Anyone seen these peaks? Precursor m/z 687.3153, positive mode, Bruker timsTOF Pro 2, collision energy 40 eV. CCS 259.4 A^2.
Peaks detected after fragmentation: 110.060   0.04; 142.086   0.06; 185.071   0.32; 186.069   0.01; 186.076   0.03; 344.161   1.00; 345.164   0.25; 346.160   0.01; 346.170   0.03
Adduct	[2M+H]+
Formula	C18H21N3O4
Smiles	COCC1(C(=O)O)CCN(C(=O)c2ccc3nc(C)c(C)nc3c2)C1
